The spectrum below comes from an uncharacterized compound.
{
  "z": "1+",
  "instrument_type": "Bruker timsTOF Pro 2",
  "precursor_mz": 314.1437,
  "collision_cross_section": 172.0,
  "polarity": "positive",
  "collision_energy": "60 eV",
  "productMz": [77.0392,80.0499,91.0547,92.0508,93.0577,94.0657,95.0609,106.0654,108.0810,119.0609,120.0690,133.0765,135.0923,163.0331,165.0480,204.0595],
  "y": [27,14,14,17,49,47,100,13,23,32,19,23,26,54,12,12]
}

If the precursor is [M+H]+, then M = 314.1437 - 1.0073 = 313.1364 Da.
Accurate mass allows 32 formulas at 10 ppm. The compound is C16H19N5S (+1.0 ppm, 10 rings plus double bonds).
Explaining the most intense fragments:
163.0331 C8H7N2S+, loss of C8H13N3
119.0609 C7H7N2+, loss of C9H13N3S
95.0609 C5H7N2+, loss of C11H13N3S
94.0657 C6H8N+, loss of C10H12N4S
93.0577 C6H7N+, loss of C10H13N4S
So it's Cc1sc2ncnc(N3CCCC3c3cnn(C)c3)c2c1C, which fits C16H19N5S.
